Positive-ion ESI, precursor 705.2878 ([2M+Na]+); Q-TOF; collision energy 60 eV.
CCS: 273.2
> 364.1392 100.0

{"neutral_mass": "341.1488", "formula": "C17H19N5O3", "precursor_ion": "C34H38N10NaO6+"}
